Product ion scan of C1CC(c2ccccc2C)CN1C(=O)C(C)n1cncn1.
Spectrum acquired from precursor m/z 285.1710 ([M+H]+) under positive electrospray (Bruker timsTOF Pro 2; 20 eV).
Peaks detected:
m/z	285.1717	216.1388	188.1437	160.1126	145.1018	119.0862	70.0660
RelativeIntensity	999	428	949	219	69	24	44
ion	C16H21N4O+	C14H18NO+	C13H18N+	C11H14N+	C11H13+	C9H11+	C4H8N+
